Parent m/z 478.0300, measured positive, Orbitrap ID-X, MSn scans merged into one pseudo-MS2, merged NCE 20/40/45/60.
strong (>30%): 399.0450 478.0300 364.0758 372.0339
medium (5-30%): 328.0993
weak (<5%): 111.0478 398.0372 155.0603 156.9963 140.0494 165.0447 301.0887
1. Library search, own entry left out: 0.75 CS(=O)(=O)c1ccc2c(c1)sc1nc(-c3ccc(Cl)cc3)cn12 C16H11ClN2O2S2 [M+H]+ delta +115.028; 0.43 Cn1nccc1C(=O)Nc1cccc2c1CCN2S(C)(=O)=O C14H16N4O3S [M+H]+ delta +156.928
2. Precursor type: [M+H]+
3. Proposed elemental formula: C20H14Cl2FN5O2S
4. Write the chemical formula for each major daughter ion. 399.0450 C19H12Cl2FN5+; 398.0372 C19H11Cl2FN5+; 364.0758 C19H12ClFN5+; 328.0993 C19H11FN5+
5. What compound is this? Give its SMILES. CS(=O)(=O)Nc1cc(-c2ccc3ncnc(Nc4ccc(F)c(Cl)c4)c3c2)cnc1Cl
